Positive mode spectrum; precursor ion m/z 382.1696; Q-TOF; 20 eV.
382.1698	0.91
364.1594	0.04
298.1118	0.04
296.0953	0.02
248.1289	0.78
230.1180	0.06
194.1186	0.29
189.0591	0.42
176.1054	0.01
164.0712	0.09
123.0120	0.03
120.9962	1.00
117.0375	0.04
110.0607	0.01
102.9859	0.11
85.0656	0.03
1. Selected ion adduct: [M+H]+
2. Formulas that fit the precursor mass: C10H27ClF2N7O2P (+0.7 ppm), C19H27NO5S (+3.5 ppm), C17H21F6N3 (-4.3 ppm), C16H25F2NO7 (+6.3 ppm), C15H29FN3O3PS (-7.4 ppm); 79 CHNOPSFCl formulas within 10 ppm
3. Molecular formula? C19H27NO5S
4. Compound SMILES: O=C(CCS(=O)(=O)C1CCCC1)Nc1cccc(OCC2CCCO2)c1
